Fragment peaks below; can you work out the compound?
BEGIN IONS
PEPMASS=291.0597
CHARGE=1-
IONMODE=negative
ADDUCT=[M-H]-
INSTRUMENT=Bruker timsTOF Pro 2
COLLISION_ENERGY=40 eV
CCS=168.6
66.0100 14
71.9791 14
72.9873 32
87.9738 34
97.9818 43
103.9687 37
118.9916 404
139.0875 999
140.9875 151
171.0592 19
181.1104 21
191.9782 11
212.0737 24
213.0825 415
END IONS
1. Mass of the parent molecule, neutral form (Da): 292.0664
2. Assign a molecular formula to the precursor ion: C9H15N4O3S2-
3. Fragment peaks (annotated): 213.0825 C8H13N4OS-, 140.9875 C3HN4OS-, 97.9818 C2N3S-
4. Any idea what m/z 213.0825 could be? C8H13N4OS-
5. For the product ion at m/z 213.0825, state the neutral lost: CH2O2S
6. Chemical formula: C9H16N4O3S2
7. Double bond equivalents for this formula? 4
8. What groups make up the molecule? amide, sulfonamide
9. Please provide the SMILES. CCC(C)(C)C(=O)Nc1nnc(NS(C)(=O)=O)s1
